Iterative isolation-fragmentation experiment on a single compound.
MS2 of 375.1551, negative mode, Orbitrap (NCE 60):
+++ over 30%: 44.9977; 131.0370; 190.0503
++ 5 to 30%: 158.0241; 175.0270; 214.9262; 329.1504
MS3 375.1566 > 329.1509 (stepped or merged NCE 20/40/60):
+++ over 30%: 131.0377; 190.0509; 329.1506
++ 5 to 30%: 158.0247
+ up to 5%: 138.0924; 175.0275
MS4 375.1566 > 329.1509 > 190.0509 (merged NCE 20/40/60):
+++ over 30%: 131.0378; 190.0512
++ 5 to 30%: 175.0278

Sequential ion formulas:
C19H23N2O6- -(CH2O2)-> C18H21N2O4- -(C8H13NO)-> C10H8NO3-
Fragmented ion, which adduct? [M+HCOO]-
Formula: C18H22N2O4
Proposed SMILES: COC(=O)c1cc2cc(NC(=O)CCC3CCNCC3)ccc2o1
